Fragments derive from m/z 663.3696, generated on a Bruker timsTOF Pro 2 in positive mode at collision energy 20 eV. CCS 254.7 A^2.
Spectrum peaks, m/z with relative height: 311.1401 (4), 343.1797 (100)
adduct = [2M+Na]+
neutral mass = 320.1900
formula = C18H25FN2O2
precursor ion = C36H50F2N4NaO4+
fragments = 343.1797 C18H25FN2NaO2+
